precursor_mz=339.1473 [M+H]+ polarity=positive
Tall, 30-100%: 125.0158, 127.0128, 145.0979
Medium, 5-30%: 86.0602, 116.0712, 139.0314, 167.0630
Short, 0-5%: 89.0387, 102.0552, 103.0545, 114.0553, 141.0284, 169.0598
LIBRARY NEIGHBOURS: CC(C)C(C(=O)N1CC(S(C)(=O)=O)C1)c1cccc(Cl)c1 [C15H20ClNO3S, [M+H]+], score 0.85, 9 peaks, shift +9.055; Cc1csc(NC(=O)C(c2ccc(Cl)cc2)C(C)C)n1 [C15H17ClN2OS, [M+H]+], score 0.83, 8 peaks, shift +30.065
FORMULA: C17H23ClN2O3
PRECURSOR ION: C17H24ClN2O3+
FRAGMENTS: 167.0630 C10H12Cl+; 145.0979 C6H13N2O2+; 125.0158 C7H6Cl+; 116.0712 C5H10NO2+; 86.0602 C4H8NO+
SMILES: CNC(=O)C1CN(C(=O)C(c2cccc(Cl)c2)C(C)C)CCO1
INSTRUMENT: Bruker timsTOF Pro 2
COLLISION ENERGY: 40 eV
CCS: 172.8
